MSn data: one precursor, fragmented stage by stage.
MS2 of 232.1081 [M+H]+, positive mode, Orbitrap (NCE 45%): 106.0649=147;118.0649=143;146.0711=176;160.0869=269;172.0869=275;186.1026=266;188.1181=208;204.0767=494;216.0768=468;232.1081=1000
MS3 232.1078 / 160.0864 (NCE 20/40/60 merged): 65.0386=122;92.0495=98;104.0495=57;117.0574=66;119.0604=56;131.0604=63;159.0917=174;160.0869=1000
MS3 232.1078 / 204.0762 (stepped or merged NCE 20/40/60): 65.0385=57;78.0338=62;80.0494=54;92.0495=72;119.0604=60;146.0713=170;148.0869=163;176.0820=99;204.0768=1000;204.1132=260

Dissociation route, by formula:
C12H14N3O2+, minus C3H4O2 gives C9H10N3+
C12H14N3O2+, minus C2H4 gives C10H10N3O2+
Give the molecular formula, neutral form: C12H13N3O2
Identify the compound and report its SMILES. Cc1nn(C)c2nc(C3CC3)cc(C(=O)O)c12
